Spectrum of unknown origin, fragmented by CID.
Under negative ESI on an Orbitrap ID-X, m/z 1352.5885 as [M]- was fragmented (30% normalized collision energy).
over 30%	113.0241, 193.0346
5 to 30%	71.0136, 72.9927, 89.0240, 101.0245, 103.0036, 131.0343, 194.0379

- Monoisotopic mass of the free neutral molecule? 1352.5885
- Which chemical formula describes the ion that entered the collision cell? C62H96O32-
- Peak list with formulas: 193.0346 C6H9O7-; 113.0241 C5H5O3-; 72.9927 C2HO3-
- What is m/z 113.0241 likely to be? C5H5O3-
- Which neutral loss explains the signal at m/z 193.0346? C56H87O25
- Hallmark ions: 113.0241 = hexuronic-acid or hexose ring fragment
- Which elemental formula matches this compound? C62H96O32
- Total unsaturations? 15
- Assign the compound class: Prenol lipids / Terpene glycosides
- Notes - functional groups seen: carboxylic acid, ester, alcohol, glycoside
- Deduced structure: CC(=O)OC1C(C)OC(OC(=O)C23CCC4(C)C(=CCC5C6(C)CC(O)C(OC7OC(C(=O)O)C(O)C(O)C7O)C(C)(C(=O)O)C6CCC54C)C2CC(C)(C)CC3O)C(OC2OC(C)C(O)C(OC3OC(CO)C(O)C(O)C3O)C2O)C1OC1OC(CO)C(O)C(O)C1O
